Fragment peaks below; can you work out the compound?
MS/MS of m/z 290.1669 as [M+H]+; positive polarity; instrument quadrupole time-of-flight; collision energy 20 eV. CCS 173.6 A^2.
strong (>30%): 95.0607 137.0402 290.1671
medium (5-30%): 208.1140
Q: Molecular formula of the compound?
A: C16H20FN3O
Q: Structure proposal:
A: CCCN(Cc1cnn(C)c1)C(=O)c1cccc(C)c1F
Q: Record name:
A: 2-fluoro-3-methyl-N-[(1-methyl-1H-pyrazol-4-yl)methyl]-N-propylbenzamide
